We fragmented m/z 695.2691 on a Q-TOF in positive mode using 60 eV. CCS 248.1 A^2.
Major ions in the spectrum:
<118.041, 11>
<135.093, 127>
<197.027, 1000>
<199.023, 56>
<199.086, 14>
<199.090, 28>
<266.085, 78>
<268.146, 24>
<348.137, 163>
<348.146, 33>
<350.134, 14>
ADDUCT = [2M+H]+
FORMULA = C17H21N3O3S
FRAGMENTS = 266.085 C13H16NO3S+, 197.027 C9H9O3S+, 135.093 C8H11N2+
SMILES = Cn1cc(C2CCCN2C(=O)c2cccc(CS(C)(=O)=O)c2)cn1
